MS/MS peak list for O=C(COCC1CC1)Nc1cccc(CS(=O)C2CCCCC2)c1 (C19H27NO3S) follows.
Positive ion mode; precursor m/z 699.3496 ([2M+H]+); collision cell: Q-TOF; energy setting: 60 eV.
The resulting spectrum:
106.065/3 C7H8N+,
108.081/3 C7H10N+,
120.081/3 C8H10N+,
132.081/4 C9H10N+,
138.038/18 C7H8NS+,
143.086/2,
148.077/7 C9H10NO+,
160.113/9 C11H14N+,
162.056/14 C9H8NO2+,
164.071/100 C9H10NO2+,
196.043/13 C9H10NO2S+,
214.054/10 C9H12NO3S+,
218.118/18 C13H16NO2+,
268.098/7,
290.083/3
